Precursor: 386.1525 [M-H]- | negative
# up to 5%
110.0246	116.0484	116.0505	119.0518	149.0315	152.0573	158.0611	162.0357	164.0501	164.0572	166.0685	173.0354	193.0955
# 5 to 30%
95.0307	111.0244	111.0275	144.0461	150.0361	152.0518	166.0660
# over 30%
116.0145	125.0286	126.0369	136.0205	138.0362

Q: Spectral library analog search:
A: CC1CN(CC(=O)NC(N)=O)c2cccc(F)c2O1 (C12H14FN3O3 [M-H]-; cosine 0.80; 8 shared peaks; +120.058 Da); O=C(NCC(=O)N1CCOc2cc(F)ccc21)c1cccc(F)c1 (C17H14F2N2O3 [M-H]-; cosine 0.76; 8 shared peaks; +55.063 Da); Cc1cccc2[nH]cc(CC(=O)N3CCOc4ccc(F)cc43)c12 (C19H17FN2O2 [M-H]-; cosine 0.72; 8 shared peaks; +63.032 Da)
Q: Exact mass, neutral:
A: 387.1594
Q: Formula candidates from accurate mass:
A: C20H22FN3O4 (+0.9 ppm), C17H26ClF4NO2 (+2.5 ppm), C15H31ClNO6P (+5.2 ppm); 98 CHNOPSFCl formulas within 10 ppm
Q: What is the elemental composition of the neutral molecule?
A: C20H22FN3O4
Q: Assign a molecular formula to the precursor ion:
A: C20H21FN3O4-
Q: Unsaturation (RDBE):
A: 11
Q: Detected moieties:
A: amide, aniline nitrogen, benzene ring, piperidine, furan, aryl fluoride
Q: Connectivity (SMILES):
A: O=C(CN1CCOc2cc(F)ccc21)NC1CCN(C(=O)c2ccco2)CC1
Q: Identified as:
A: 2-(7-fluoro-3,4-dihydro-2H-1,4-benzoxazin-4-yl)-N-[1-(furan-2-carbonyl)piperidin-4-yl]acetamide
Q: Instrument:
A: Bruker timsTOF Pro 2
Q: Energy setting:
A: 60 eV
Q: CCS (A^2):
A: 195.3
